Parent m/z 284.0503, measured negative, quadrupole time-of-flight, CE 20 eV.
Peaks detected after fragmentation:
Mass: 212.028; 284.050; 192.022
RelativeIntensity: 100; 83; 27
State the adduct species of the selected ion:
[M-H]-
exact_mass_neutral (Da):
285.0568
What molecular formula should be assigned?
C13H13ClFNO3
Name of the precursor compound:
3-{[2-(2-chloro-6-fluorophenyl)cyclopropyl]formamido}propanoic acid
Compound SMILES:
C(=O)(NCCC(=O)O)C1CC1c1c(F)cccc1Cl
